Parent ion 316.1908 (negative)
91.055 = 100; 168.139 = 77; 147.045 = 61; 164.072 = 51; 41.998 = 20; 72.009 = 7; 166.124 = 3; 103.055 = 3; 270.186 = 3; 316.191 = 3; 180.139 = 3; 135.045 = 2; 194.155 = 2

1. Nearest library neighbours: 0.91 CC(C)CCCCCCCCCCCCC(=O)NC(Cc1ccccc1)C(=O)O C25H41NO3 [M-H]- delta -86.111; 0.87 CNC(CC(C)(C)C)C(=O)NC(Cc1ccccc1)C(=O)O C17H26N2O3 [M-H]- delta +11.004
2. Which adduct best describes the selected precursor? [M-H]-
3. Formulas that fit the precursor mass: C14H28ClN5O (-0.5 ppm), C14H27F4NO2 (+0.9 ppm), C19H27NO3 (-3.2 ppm); 8 CHNOPSFCl formulas within 5 ppm
4. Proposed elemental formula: C19H27NO3
5. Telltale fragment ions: 41.998 = cyanate
6. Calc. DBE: 7
7. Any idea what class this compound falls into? Organic acids and derivatives > Carboxylic acids and derivatives > Amino acids, peptides, and analogues
8. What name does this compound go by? nateglinide
9. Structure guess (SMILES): c1ccccc1CC(NC(=O)C1CCC(C(C)C)CC1)C(=O)O
10. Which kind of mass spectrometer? Orbitrap ID-X
11. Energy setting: NCE 45%
